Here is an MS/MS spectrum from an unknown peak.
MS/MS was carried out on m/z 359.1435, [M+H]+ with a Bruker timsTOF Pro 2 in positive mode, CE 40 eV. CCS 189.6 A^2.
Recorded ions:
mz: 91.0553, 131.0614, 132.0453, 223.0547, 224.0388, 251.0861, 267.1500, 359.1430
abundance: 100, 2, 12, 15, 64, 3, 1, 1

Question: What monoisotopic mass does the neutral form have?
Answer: 358.1351
Question: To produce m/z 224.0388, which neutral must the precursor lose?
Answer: C9H13N
Question: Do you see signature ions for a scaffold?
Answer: 91.0553 = benzyl/tropylium
Question: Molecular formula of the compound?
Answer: C19H22N2O3S
Question: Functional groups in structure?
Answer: amide, aniline nitrogen, sulfonamide, benzene ring
Question: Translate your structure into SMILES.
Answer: C1CCS(=O)(=O)N1c1ccc(C(=O)N(CC)Cc2ccccc2)cc1
